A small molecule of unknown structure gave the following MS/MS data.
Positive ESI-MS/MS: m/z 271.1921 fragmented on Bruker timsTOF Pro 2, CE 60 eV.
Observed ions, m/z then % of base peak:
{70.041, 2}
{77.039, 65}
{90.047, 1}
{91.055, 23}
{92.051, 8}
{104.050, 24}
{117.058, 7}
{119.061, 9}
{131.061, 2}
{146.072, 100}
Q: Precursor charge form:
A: [M+H]+
Q: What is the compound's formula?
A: C16H22N4
Q: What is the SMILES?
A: CCC(NCc1nncn1-c1ccccc1)C1CCC1
